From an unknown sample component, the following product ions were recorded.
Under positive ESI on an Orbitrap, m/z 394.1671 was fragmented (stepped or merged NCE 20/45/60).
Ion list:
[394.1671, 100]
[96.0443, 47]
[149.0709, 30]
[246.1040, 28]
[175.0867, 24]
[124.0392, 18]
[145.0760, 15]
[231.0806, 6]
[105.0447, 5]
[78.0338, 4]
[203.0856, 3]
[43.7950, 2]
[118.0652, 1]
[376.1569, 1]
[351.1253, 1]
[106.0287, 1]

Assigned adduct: [M+H]+. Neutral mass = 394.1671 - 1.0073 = 393.1598 Da.
Mass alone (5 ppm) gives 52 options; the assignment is C21H20FN5O2, error -0.7 ppm, RDBE 14.
Fragment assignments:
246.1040 C13H13FN3O+, loss of C8H8N2O
175.0867 C10H11N2O+, loss of C11H10FN3O
149.0709 C8H9N2O+, loss of C13H12FN3O
145.0760 C9H9N2+, loss of C12H12FN3O2
96.0443 C5H6NO+, loss of C16H15FN4O
Substructure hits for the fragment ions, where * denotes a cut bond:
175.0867 *CCN(CC*)C(=O)c1ccccn1
Identified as COc1ccc(-c2ncnc(N3CCN(C(=O)c4ccccn4)CC3)c2F)cc1 (molecular formula C21H20FN5O2).
